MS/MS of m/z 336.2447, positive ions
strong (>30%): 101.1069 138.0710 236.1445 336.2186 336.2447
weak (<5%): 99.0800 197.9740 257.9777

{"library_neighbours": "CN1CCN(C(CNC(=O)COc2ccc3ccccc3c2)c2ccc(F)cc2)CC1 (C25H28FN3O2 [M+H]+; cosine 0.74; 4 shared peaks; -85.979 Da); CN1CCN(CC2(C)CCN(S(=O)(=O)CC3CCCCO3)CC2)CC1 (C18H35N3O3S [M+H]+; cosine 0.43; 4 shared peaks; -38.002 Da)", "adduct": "[M+H]+", "formula": "C19H30FN3O", "fragments": "236.1445 C14H19FNO+, 138.0710 C8H9FN+, 101.1069 C5H13N2+, 99.0800 C6H11O+", "rdbe": "6", "smiles": "CN1CCN(C(CNC(=O)CC(C)(C)C)c2ccc(F)cc2)CC1", "instrument": "Orbitrap ID-X", "collision_energy": "NCE 20"}
